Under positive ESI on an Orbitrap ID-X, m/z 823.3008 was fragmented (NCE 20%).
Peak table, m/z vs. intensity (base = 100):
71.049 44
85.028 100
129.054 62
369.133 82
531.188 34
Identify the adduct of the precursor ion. [M+H]+. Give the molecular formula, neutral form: C39H50O19. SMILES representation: COc1ccc(-c2oc3c(CC=C(C)C)c(OC4OC(CO)C(O)C(O)C4O)cc(O)c3c(=O)c2OC2OC(C)C(O)C(O)C2OC2OC(C)C(O)C(O)C2O)cc1. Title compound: Epimedin C. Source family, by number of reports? Berberidaceae.
